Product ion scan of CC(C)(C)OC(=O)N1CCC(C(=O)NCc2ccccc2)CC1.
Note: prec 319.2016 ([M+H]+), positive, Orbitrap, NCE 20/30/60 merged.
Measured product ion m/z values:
|| mz || I ||
|| 91.054 || 6 ||
|| 93.070 || 12 ||
|| 121.028 || 38 ||
|| 121.064 || 58 ||
|| 131.049 || 12 ||
|| 149.059 || 100 ||
|| 153.138 || 17 ||
|| 301.191 || 25 ||
|| 319.201 || 40 ||
